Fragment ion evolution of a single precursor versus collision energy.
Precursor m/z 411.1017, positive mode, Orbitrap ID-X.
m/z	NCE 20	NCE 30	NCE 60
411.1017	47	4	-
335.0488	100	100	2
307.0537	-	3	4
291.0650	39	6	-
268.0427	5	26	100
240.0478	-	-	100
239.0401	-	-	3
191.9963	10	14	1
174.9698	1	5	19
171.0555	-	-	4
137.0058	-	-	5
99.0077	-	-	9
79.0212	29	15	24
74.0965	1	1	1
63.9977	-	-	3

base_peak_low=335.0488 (C18H11N2O3S+); base_peak_high=240.0478 (C14H10NOS+)
1. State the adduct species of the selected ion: [M+H]+
2. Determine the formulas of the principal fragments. 335.0488 C18H11N2O3S+; 268.0427 C15H10NO2S+; 240.0478 C14H10NOS+
3. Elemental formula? C21H18N2O5S
4. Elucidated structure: COCCOC(=O)C1=C(N)Oc2c(c(=O)sc3ccccc23)C1c1cccnc1
